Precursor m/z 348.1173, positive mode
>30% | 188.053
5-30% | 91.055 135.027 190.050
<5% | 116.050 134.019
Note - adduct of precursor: [M+H]+
Neutral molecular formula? C20H17N3OS
Write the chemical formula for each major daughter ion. 188.053 C11H10NS+, 91.055 C7H7+
IHD? 14
Does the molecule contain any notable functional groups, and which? amide, nitrile, benzene ring, thiazole
Compound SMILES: CC(NC(=O)Cc1ccc(C#N)cc1)c1nc(-c2ccccc2)cs1
Identify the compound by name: 2-(4-cyanophenyl)-N-[1-(4-phenyl-1,3-thiazol-2-yl)ethyl]acetamide
Which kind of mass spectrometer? Bruker timsTOF Pro 2
Energy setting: 40 eV
Collision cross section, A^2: 185.7
